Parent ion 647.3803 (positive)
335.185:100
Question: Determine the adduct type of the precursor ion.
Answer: [2M+Na]+
Question: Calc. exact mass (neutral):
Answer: 312.1950
Question: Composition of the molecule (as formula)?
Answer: C18H24N4O
Question: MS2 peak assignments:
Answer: 335.185 C18H24N4NaO+
Question: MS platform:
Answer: Bruker timsTOF Pro 2
Question: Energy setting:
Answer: 20/40/60 eV combined
Question: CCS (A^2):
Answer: 258.0
